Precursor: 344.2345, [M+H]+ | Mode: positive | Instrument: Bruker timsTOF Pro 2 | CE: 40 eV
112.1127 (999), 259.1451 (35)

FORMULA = C20H29N3O2
SMILES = CC1CCCN(CC(=O)Nc2ccccc2C(=O)NC2CCCC2)C1
